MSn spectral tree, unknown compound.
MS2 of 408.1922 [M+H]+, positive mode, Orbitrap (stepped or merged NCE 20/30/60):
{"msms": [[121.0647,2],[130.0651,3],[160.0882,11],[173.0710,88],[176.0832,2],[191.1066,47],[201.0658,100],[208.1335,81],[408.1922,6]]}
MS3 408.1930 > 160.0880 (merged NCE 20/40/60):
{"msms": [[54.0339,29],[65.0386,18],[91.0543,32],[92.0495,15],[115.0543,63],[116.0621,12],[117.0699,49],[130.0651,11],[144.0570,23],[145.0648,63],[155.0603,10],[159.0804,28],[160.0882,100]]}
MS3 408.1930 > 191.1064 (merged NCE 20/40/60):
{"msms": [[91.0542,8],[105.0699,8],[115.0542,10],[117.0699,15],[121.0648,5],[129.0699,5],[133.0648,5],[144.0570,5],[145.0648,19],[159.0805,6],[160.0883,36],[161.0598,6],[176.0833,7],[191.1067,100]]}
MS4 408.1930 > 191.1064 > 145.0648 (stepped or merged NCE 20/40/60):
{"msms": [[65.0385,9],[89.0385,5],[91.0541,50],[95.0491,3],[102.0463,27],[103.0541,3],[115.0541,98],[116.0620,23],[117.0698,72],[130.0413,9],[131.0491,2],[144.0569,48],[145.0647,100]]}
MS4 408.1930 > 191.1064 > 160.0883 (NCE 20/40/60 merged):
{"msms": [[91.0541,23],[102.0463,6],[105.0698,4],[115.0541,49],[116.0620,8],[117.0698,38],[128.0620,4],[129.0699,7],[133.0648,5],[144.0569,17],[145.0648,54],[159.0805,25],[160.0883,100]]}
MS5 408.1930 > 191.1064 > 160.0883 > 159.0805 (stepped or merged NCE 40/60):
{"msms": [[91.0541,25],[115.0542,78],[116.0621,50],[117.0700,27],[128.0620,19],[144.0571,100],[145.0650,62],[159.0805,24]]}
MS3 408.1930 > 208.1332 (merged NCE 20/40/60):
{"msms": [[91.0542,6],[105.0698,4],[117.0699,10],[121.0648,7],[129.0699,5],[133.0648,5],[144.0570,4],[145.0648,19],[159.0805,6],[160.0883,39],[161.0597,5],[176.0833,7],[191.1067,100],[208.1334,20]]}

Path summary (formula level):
C23H26N3O4+ -(C12H14N3O3)-> C11H12O+
C23H26N3O4+ -(C11H11N3O2)-> C12H15O2+ -(C2H6O)-> C10H9O+
C23H26N3O4+ -(C11H11N3O2)-> C12H15O2+ -(CH3O)-> C11H12O+ -(H)-> C11H11O+
C23H26N3O4+ -(C11H8N2O2)-> C12H18NO2+
Formula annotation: C23H25N3O4
Annotated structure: COc1ccc(C2CCCN2C(=O)CCc2nc(=O)c3ccccc3[nH]2)cc1OC
